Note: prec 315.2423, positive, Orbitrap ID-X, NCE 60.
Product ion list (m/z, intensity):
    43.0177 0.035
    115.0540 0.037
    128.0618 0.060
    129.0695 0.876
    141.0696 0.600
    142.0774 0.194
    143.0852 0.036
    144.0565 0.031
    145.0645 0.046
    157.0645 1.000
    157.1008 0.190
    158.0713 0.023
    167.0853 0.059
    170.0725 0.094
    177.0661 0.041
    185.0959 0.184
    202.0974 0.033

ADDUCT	[M+H]+
NEUTRAL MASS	314.2358
PRECURSOR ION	C20H31N2O+
FRAGMENTS	157.1008 C12H13+; 157.0645 C11H9O+; 142.0774 C11H10+; 141.0696 C11H9+; 129.0695 C10H9+
FORMULA	C20H30N2O
GROUPS	secondary amine; tertiary amine; benzene ring
SMILES	CCOc1ccc2ccccc2c1CNCCCN(CC)CC
